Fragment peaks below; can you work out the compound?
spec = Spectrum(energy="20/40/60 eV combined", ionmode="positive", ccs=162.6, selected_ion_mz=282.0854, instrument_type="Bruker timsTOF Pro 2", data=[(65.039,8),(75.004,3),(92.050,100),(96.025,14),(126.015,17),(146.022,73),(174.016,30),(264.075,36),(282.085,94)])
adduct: [M+H]+
precursor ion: C13H11F3N3O+
fragments: 264.075 C13H9F3N3+; 146.022 C6H3F3N+; 92.050 C6H6N+
formula: C13H10F3N3O
groups: amide, pyridine, trifluoromethyl
smiles: O=C(NCc1ccccn1)c1ccc(C(F)(F)F)nc1
